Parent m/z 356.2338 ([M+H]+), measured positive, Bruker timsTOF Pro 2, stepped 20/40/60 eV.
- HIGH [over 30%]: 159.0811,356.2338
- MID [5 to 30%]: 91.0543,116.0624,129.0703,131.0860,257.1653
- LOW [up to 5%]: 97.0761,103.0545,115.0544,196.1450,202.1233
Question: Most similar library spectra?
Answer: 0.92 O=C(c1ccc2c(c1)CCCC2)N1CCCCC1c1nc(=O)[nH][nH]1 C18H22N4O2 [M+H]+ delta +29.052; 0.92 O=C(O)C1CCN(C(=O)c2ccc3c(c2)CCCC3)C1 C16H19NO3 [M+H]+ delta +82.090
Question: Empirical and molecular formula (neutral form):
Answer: C21H29N3O2
Question: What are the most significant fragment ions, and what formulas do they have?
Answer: 257.1653 C16H21N2O+; 159.0811 C11H11O+; 131.0860 C10H11+; 129.0703 C10H9+; 116.0624 C9H8+; 91.0543 C7H7+
Question: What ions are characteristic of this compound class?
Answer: 91.0543 = benzyl/tropylium
Question: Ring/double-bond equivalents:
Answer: 9
Question: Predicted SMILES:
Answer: O=C(CN1CCN(C(=O)c2ccc3c(c2)CCCC3)CC1)N1CCCC1
